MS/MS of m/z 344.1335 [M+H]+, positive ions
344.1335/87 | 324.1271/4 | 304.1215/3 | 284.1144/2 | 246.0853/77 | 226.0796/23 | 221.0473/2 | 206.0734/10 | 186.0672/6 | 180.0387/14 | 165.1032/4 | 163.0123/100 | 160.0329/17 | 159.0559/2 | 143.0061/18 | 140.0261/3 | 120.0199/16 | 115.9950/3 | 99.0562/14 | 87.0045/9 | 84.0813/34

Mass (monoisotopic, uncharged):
343.1256
Composition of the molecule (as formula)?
C14H16F3N5O2
Structure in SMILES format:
c1(C(=O)NC2CCCC2Oc2cnn(C)c2)[nH]ncc1C(F)(F)F
Which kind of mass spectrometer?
Bruker timsTOF Pro 2
Collision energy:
20/40/60 eV combined
CCS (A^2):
171.8
